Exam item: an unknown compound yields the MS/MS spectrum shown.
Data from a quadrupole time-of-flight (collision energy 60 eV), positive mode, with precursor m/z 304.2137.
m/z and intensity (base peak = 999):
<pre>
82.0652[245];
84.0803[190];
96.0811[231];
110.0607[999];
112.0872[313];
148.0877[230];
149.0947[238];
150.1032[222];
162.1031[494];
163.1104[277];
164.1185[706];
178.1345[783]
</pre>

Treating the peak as [M+H]+ leaves a neutral of 304.2137 - 1.0073 = 303.2064 Da.
Within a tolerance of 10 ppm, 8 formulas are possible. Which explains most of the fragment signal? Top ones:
C16H25N5O +1.7 ppm, 100%
C13H26FN5O2 -2.1 ppm, 65%
C14H30N3O2P -3.8 ppm, 40%
C16H25N5O (+1.7 ppm, RDBE 7) gives the best fit to the product ions.
How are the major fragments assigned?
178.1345 C10H16N3+, loss of C6H10N2O
164.1185 C9H14N3+, loss of C7H12N2O
162.1031 C9H12N3+, loss of C7H14N2O
112.0872 C5H10N3+, loss of C11H16N2O
110.0607 C6H8NO+, loss of C10H18N4
Annotation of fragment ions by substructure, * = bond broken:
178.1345 *CCCCC(*)c1n[nH]c(C(C)C)n1
164.1185 *CCCC(*)c1n[nH]c(C(C)C)n1
162.1031 *CCCC(*)c1n[nH]c(C(C)C)n1
112.0872 *c1n[nH]c(C(C)C)n1
Identified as Cc1nc(CN2CCCCC2c2n[nH]c(C(C)C)n2)oc1C (molecular formula C16H25N5O).
No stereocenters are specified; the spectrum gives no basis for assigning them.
